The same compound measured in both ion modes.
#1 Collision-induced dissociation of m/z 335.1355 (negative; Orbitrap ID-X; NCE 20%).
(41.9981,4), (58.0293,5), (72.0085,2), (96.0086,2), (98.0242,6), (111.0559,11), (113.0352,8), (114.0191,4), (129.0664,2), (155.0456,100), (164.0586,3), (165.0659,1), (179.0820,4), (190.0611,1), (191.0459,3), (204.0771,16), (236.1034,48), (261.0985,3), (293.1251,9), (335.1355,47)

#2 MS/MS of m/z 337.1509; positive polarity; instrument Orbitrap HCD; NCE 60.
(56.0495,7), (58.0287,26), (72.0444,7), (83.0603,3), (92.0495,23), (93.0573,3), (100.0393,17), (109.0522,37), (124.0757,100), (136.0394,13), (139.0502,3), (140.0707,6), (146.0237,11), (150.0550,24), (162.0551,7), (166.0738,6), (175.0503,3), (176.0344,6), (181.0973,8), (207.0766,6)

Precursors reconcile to 336.1428 from 335.1355 as [M-H]-, 336.1436 from 337.1509 as [M+H]+.
FORMULA	C15H20N4O5
FRAGMENTS	from the [M+H]+ precursor, 150.0550 C8H8NO2+; 124.0757 C7H10NO+; 100.0393 C4H6NO2+; 92.0495 C6H6N+; 58.0287 C2H4NO+
SMILES	CNC(=O)c1ccc(OC)c(NC(=O)CNC(=O)CNC(C)=O)c1
